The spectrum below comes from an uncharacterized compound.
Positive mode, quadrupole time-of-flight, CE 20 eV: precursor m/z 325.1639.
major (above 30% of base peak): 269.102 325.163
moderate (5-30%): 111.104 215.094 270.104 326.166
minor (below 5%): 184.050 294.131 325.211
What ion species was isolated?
[M+Na]+
Molecular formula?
C16H22N4O2
Translate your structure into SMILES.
Cc1ccc(NC(=O)Cn2cnn(C(C)(C)C)c2=O)c(C)c1
